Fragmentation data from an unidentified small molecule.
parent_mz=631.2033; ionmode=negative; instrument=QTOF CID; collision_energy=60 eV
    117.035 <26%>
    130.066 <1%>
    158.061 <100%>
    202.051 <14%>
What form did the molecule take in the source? [2M-H]-. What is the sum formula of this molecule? C16H16N2O5. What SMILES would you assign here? Cc1nc(-c2ccccc2)oc1C(=O)N1CCOCC1C(=O)O. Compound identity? 4-(4-methyl-2-phenyl-1,3-oxazole-5-carbonyl)morpholine-3-carboxylic acid.
